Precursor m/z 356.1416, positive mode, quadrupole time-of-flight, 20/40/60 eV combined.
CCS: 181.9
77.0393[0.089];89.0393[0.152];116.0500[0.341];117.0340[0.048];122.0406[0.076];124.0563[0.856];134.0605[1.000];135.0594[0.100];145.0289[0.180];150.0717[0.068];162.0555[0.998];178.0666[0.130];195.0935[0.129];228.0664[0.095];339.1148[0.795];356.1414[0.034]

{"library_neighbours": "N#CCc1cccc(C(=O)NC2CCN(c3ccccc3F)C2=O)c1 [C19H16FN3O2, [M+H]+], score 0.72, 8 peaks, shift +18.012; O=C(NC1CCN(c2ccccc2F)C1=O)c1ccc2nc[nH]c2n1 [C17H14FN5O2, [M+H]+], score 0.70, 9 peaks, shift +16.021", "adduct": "[M+H]+", "candidate_formulas": "C8H21ClF3N7O3 (-0.9 ppm), C19H18FN3O3 (+3.1 ppm), C14H24F2NO5P (-4.8 ppm), C10H22ClN7O5 (-7.8 ppm); 72 CHNOPSFCl formulas within 10 ppm", "formula": "C19H18FN3O3", "fragments": "339.1148 C19H16FN2O3+; 195.0935 C10H12FN2O+; 178.0666 C10H9FNO+; 145.0289 C9H5O2+; 135.0594 C9H8F+; 134.0605 C8H8NO+; 124.0563 C7H7FN+; 116.0500 C8H6N+", "neutral_losses": "H3N (ammonia) to 339.1148", "smiles": "Fc1ccccc1N1CCC(NC(=O)Cc2ccccc2C(N)=O)C1=O", "name": "2-({[1-(2-fluorophenyl)-2-oxopyrrolidin-3-yl]carbamoyl}methyl)benzamide"}
